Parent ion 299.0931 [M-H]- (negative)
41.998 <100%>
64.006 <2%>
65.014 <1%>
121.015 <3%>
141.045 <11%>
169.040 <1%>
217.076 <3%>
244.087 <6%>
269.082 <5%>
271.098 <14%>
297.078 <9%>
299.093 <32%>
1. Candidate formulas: C10H16N6O3S (-0.3 ppm), C18H20S2 (-0.9 ppm), C17H16O5 (+2.0 ppm), C18H12N4O (-2.4 ppm), C15H18F2O2S (+2.7 ppm); 21 CHNOPSFCl formulas within 5 ppm
2. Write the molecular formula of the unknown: C18H12N4O
3. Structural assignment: O=c1ncnc2[nH]c(-c3ccccc3)c(-c3ccccc3)nc1-2
4. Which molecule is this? 6,7-diphenylpteridin-4-ol
5. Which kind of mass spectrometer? Orbitrap ID-X
6. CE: NCE 75%
